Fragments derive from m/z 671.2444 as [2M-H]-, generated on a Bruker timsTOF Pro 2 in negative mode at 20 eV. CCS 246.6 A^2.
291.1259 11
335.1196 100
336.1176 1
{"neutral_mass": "336.1256", "formula": "C15H20N4O3S", "precursor_ion": "C30H39N8O6S2-"}
